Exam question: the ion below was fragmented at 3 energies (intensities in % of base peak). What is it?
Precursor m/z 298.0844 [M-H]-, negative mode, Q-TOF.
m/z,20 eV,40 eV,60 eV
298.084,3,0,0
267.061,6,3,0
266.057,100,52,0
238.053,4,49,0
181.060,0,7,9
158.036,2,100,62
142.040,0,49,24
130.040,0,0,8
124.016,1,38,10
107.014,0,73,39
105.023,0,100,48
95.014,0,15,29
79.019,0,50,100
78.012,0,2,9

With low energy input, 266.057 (C14H8N3O3-) is the prominent product ion; with high energy input, 79.019 (C5H3O-) is.
Question: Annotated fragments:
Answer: 266.057 C14H8N3O3-, 158.036 C8H4N3O-, 142.040 C8H4N3-, 107.014 C6H3O2-, 105.023 C6H3NO-, 95.014 C5H3O2-, 79.019 C5H3O-
Question: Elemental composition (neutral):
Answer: C15H13N3O4
Question: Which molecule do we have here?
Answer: methyl 2-{3-[(1H-indazol-5-yl)carbamoyl]furan-2-yl}acetate
Question: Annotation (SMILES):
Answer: COC(=O)Cc1occc1C(=O)Nc1ccc2[nH]ncc2c1
